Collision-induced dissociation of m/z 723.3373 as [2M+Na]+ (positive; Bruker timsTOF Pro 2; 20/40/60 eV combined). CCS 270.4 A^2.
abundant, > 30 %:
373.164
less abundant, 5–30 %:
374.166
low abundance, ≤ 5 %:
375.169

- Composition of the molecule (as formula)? C20H22N4O2
- Can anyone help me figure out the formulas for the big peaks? 373.164 C20H22N4NaO2+
